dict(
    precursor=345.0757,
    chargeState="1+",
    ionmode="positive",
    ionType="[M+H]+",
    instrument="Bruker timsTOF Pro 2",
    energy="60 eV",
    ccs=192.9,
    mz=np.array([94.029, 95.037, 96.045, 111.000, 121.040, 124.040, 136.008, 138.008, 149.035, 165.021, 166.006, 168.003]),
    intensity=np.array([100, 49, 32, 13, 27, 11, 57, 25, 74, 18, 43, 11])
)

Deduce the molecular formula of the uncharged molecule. C16H13ClN4O3. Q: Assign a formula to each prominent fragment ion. 166.006 C8H5ClNO+, 165.021 C8H6ClN2+, 149.035 C7H5N2O2+, 124.040 C6H6NO2+, 121.040 C6H5N2O+, 111.000 C6H4Cl+, 96.045 C5H6NO+, 94.029 C5H4NO+. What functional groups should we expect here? amide; benzene ring; pyridine; aryl chloride. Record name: N-[(4-chlorophenyl)(5-methyl-1,2,4-oxadiazol-3-yl)methyl]-5-hydroxypyridine-3-carboxamide. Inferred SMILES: Cc1nc(C(NC(=O)c2cncc(O)c2)c2ccc(Cl)cc2)no1.
